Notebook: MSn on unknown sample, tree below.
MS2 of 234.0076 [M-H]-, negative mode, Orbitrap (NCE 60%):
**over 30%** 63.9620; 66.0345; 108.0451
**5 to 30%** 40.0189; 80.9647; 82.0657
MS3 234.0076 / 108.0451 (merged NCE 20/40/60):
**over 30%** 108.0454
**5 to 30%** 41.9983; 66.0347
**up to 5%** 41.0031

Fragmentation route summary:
C7H8NO6S-, minus CH2O5S gives C6H6NO-
Q: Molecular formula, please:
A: C7H9NO6S
Q: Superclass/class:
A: Organic acids and derivatives > Carboxylic acids and derivatives > Amino acids, peptides, and analogues
Q: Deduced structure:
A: NC1(C(=O)O)CS(=O)(=O)C2C(C(=O)O)C21
